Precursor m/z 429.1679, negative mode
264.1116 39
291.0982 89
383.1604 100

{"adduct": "[M+HCOO]-", "neutral_mass": "384.1699", "formula": "C22H20N6O", "smiles": "Cc1nc(Nc2ccc(NC(=O)Cc3ccccc3)cc2)cc(-n2ccnc2)n1", "instrument": "Orbitrap ID-X, MSn scans merged into one pseudo-MS2", "collision_energy": "stepped or merged NCE 20/30/40/60"}
